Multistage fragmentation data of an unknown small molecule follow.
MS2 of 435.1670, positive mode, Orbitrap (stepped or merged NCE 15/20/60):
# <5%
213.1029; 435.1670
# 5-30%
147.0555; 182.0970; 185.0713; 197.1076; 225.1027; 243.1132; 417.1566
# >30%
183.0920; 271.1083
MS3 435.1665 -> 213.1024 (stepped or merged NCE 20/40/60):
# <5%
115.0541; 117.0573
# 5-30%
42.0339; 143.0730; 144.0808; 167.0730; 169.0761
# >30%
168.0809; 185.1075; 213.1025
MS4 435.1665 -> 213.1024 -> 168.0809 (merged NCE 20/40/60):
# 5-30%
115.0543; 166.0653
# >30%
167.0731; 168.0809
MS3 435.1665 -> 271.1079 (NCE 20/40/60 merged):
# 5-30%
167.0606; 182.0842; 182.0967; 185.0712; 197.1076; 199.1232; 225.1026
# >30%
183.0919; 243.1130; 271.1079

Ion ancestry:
C23H23N4O5+ -(C10H10N2O4)-> C13H13N2O+ -(CH3NO)-> C12H10N+
C23H23N4O5+ -(C8H8N2O2)-> C15H15N2O3+
Adduct	[M+H]+
Formula	C23H22N4O5
Name	Tryptoquivaline Q
Smiles	CC1(C)NC2N(C1=O)c1ccccc1C2(O)CC(C(=O)O)n1cnc2ccccc2c1=O
